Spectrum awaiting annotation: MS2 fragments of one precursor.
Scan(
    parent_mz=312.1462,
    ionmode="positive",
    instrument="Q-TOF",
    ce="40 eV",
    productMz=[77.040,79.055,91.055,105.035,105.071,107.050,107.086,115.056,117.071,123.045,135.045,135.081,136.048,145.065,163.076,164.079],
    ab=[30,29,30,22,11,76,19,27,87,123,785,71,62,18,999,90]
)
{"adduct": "[M+H]+", "formula": "C16H17N5O2", "smiles": "c1cc2c(cc1CNc1ncnc3nn(C)cc13)OCCCO2"}
